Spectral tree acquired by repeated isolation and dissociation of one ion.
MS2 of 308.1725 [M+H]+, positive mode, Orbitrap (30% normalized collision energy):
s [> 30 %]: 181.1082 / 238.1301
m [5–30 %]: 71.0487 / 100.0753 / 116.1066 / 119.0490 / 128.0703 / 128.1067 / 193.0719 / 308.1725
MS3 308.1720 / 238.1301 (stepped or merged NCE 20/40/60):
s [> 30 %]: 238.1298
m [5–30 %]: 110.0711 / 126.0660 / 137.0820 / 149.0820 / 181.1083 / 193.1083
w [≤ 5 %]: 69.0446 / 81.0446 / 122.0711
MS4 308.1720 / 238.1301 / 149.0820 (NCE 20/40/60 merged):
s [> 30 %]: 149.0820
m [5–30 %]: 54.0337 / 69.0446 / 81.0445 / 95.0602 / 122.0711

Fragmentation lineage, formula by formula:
C14H22N5O3+, minus C4H6O gives C10H16N5O2+, minus C3H7NO2 gives C7H9N4+
Q: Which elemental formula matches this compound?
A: C14H21N5O3
Q: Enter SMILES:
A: CCCC(=O)NCC(=O)Nc1cnc(N2CCOCC2)nc1
